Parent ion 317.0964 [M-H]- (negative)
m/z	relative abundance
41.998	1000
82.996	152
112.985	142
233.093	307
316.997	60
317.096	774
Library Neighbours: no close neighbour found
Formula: C16H18N2O3S
Fragments: 233.093 C12H13N2O3-, 82.996 C4H3S-, 41.998 CNO-
Diagnostic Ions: 41.998 = cyanate
Groups: amide, methoxy, benzene ring, thiophene
Smiles: COc1c(C)cccc1C(=O)NCCNC(=O)c1cccs1
Name: N-(2-{[(2-methoxy-3-methylphenyl)carbonyl]amino}ethyl)thiophene-2-carboxamide
Instrument: Orbitrap ID-X
Collision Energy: NCE 20%
